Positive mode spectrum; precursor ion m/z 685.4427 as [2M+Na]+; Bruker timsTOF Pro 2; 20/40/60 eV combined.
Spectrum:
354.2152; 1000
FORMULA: C19H29N3O2
PRECURSOR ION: C38H58N6NaO4+
